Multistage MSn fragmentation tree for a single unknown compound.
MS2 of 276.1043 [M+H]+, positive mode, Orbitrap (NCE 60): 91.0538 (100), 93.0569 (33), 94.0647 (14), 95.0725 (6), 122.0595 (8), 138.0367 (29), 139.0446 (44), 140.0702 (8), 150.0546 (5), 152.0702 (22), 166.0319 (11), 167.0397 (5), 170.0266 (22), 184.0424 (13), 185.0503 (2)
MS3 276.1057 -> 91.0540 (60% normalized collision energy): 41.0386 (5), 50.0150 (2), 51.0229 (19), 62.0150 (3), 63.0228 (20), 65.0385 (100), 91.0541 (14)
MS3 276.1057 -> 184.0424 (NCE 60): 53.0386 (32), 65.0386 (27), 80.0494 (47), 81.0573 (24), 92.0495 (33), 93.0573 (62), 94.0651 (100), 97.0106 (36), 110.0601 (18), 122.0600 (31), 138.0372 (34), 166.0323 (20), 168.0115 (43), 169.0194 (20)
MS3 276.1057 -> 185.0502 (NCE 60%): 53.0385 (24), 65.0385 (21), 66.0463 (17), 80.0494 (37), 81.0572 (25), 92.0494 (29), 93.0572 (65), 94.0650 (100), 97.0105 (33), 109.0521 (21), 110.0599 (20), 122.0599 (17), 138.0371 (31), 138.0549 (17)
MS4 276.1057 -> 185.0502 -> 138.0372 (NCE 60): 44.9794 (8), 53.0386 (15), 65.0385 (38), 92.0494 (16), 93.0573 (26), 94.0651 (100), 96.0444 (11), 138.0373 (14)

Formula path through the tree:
C15H18NO2S+ -(C8H11NO2S)-> C7H7+
C15H18NO2S+ -(C7H8)-> C8H10NO2S+
C15H18NO2S+ -(C7H7)-> C8H11NO2S+ -(CH3O2)-> C7H8NS+
Formula	C15H17NO2S
Smiles	COc1nc(C)cc(OC)c1SCc1ccccc1
